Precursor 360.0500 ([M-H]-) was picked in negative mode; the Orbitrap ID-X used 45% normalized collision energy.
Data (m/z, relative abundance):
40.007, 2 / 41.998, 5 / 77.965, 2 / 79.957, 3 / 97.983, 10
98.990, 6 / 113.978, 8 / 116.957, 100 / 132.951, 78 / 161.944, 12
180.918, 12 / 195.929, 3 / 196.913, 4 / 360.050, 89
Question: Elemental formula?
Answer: C15H20ClNO3S2
Question: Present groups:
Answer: amide, sulfonamide, thiophene, aryl chloride
Question: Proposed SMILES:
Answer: O=S(=O)(NC(=O)C1CCC2CCCCC2C1)c1sccc1Cl
